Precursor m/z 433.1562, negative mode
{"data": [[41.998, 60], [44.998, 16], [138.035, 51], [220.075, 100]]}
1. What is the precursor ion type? [M+HCOO]-
2. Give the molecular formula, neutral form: C24H21FN2O2
3. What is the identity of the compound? 4-fluoro-N-[2-(1H-indol-3-yl)-2-(4-methoxyphenyl)ethyl]benzamide
4. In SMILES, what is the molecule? COc1ccc(C(CNC(=O)c2ccc(F)cc2)c2c[nH]c3ccccc23)cc1
5. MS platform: Orbitrap ID-X
6. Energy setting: 60% (normalized)
